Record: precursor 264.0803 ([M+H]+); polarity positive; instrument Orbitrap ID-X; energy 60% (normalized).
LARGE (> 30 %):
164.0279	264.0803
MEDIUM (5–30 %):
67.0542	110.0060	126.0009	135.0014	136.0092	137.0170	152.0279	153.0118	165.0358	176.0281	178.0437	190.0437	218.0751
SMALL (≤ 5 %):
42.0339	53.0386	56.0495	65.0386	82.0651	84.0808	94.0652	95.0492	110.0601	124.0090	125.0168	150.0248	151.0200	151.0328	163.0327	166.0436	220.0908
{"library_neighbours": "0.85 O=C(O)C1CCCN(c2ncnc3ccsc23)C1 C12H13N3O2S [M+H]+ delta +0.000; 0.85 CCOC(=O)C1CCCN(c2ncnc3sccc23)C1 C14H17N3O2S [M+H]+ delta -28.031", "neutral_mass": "263.0728", "candidate_formulas": "C12H13N3O2S (+0.7 ppm), C12H10F5N (-1.2 ppm), C11H15ClFNO3 (+2.2 ppm), C7H8F3N7O (-4.6 ppm); 15 CHNOPSFCl formulas within 5 ppm", "formula": "C12H13N3O2S", "smiles": "O=C(O)C1CCCN(c2ncnc3sccc23)C1"}
